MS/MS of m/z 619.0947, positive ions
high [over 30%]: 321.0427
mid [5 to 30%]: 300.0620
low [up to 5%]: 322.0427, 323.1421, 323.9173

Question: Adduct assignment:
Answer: [2M+Na]+
Question: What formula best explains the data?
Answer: C14H10N4O2S
Question: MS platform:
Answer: Bruker timsTOF Pro 2
Question: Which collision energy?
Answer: 20 eV
Question: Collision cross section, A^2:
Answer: 274.8
